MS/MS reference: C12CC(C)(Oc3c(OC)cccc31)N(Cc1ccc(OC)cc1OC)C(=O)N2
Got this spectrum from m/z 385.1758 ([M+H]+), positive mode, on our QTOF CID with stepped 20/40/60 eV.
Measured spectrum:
mz_array: [151.0761,247.1087,175.0762,121.0652,204.1029,160.0526,91.0544,172.0764,144.0814,77.0387,385.1759]
intensity_array: [100,94,67,44,14,13,13,12,10,6,4]
annotation: ["C9H11O2+","C13H15N2O3+","C11H11O2+","C8H9O+","C12H14NO2+","C10H8O2+","C7H7+","C11H10NO+","C10H10N+","C6H5+","C21H25N2O5+"]
